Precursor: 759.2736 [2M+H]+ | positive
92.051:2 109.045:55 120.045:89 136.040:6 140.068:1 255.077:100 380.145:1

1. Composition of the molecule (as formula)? C21H18FN3O3
2. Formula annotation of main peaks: 136.040 C7H6NO2+; 109.045 C7H6F+
3. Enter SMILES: Cc1cc(=O)[nH]cc1C(=O)Nc1ccc(C(=O)NCc2ccc(F)cc2)cc1
4. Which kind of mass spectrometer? Bruker timsTOF Pro 2
5. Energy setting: 60 eV
6. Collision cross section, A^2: 265.6
